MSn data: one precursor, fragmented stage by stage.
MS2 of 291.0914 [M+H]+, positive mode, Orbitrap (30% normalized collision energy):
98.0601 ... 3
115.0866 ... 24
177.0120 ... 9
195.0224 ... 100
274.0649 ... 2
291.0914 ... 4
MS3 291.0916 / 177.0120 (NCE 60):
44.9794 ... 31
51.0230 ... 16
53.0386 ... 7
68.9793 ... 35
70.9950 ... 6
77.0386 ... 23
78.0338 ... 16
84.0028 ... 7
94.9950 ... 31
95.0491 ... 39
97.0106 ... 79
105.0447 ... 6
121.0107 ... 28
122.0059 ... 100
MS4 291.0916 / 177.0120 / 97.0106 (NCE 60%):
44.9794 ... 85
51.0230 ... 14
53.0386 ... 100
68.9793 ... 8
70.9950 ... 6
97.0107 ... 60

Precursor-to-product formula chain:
C13H15N4O2S+, minus C5H10N2O gives C8H5N2OS+
Question: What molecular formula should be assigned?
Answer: C13H14N4O2S
Question: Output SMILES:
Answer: NC(=O)C1CCN(C(=O)c2cc(-c3cccs3)[nH]n2)C1
